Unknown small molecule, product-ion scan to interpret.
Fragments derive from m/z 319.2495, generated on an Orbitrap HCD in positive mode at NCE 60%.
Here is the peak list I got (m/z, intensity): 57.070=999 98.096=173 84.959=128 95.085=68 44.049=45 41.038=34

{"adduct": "[M+H]+", "fragments": "98.096 C6H12N+; 57.070 C4H9+; 44.049 C2H6N+; 41.038 C3H5+", "diagnostic_ions": "57.070 = butyl cation", "formula": "C18H30N4O", "rdbe": "6", "smiles": "CC(C)(C)C(=O)N1CCCC(Cn2cc(C3CCCC3)nn2)C1"}
